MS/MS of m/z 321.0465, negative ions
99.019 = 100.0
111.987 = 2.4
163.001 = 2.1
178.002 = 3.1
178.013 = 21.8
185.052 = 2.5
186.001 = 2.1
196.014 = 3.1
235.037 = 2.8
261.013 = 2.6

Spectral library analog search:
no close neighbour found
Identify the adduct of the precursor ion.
[M-H]-
Exact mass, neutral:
322.0536
What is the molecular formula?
C13H11FN4O3S
MS2 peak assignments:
178.013 C9H5FNS-; 99.019 C3H3N2O2-
What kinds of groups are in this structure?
amide; benzene ring; thiazole; aryl fluoride
Suggested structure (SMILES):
NC(=O)C(NC(=O)c1cnc(-c2ccccc2F)s1)C(N)=O
Instrument:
Bruker timsTOF Pro 2
Collision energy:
40 eV
CCS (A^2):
184.1
